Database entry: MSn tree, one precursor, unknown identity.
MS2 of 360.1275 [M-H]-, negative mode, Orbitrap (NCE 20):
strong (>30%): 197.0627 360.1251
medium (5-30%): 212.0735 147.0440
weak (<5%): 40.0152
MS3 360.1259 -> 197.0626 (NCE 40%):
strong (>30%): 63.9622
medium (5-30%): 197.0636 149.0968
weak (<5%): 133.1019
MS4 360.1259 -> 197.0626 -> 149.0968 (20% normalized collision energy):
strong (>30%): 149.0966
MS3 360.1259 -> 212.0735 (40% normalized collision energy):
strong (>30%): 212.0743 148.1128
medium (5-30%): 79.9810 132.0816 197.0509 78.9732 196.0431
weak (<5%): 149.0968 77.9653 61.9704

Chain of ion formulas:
C19H22NO4S- -(C9H8O2)-> C10H14NO2S-
Formula: C19H23NO4S
Smiles: CC(C)(C)c1ccc(S(=O)(=O)NC(Cc2ccccc2)C(=O)O)cc1
Name: ((4-(tert-butyl)phenyl)sulfonyl)phenylalanine
